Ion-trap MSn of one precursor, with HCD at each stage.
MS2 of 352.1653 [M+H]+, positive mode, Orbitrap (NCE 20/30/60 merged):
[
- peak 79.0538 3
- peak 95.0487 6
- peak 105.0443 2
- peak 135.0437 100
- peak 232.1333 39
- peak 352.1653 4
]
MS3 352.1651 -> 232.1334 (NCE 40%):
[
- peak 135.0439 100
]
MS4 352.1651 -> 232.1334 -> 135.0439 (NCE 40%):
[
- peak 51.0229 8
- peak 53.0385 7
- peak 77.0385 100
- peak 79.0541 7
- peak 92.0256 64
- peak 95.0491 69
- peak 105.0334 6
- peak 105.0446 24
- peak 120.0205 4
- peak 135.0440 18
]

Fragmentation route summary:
C20H22N3O3+ -(C6H4N2O)-> C14H18NO2+ -(C6H11N)-> C8H7O2+
1. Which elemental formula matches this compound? C20H21N3O3
2. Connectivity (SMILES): COc1ccccc1C(=O)N1CCCC(COc2cc(C#N)ccn2)C1
